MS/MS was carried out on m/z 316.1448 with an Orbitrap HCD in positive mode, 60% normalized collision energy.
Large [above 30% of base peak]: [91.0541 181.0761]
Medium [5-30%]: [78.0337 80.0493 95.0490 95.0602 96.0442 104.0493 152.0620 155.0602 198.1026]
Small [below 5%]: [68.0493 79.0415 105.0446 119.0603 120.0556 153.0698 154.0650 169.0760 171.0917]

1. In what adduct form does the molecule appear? [M+H]+
2. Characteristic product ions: 91.0541 = benzyl/tropylium
3. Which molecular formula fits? C20H17N3O
4. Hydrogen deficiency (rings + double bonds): 14
5. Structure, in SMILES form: c1ccc(CC(=O)NN=C(c2ccccc2)c2cccnc2)cc1
